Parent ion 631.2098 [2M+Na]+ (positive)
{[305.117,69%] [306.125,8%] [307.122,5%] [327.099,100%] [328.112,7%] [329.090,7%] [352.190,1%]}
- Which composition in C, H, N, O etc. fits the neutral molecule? C12H20N2O5S
- Annotate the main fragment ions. 327.099 C12H20N2NaO5S+
- MS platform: Bruker timsTOF Pro 2
- CE: 40 eV
- CCS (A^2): 227.4
